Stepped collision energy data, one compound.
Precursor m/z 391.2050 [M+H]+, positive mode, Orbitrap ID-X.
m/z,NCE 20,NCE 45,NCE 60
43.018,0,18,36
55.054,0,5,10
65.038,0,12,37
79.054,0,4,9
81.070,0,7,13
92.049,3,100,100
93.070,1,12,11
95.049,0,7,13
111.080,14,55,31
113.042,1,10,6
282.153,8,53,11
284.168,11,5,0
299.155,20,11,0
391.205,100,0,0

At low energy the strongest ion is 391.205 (C21H31N2O3S+), but at high energy 92.049 (C6H6N+) outgrows it.
Which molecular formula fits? C21H30N2O3S. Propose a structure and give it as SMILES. CC12CC(CN3CCOC4(CCS(=O)(=Nc5ccccc5)CC4)C3)(CO1)C2.
